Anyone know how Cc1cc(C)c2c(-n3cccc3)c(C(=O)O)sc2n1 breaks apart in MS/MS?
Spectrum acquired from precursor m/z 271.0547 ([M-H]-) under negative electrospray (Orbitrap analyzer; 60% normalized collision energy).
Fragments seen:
148.0221 (1.00) [C8H6NS-]; 66.0345 (0.94) [C4H4N-]; 225.0485 (0.74) [C13H9N2S-]; 57.9752 (0.65); 227.0645 (0.31) [C13H11N2S-]; 64.0189 (0.18) [C4H2N-]; 187.0336 (0.16)
